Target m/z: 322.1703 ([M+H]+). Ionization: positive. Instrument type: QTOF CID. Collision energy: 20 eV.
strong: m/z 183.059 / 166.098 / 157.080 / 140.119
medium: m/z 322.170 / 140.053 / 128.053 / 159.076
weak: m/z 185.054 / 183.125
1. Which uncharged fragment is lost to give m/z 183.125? C7H9NS
2. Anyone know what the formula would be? C15H23N5OS
3. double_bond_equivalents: 7
4. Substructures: urea; pyrazole; thiazole
5. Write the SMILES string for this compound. CCn1nc(C)c(NC(=O)NCC(C)c2nc(C)cs2)c1C
